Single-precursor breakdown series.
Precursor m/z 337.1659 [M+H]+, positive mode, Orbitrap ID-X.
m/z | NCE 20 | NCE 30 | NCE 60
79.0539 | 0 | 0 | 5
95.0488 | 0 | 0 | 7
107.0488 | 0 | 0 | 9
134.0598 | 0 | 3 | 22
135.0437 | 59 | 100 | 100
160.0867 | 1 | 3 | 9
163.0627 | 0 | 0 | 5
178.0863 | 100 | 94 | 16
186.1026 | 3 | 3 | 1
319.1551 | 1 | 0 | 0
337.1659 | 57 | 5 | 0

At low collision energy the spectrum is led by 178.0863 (C10H12NO2+); at high energy, 135.0437 (C8H7O2+) takes over.
FORMULA: C19H20N4O2
SMILES: COc1ccccc1C(=O)NCCn1nc(-c2cccnc2)cc1C
